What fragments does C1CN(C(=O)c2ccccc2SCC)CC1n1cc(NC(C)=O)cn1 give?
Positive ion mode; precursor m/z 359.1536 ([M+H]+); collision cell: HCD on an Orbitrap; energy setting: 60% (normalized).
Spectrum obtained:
91.0537 7
109.0100 8 C6H5S+
123.0257 8 C7H7S+
132.0563 10
135.0257 78 C8H7S+
137.0050 7 C7H5OS+
137.0413 12 C8H9S+
147.0256 100 C9H7S+
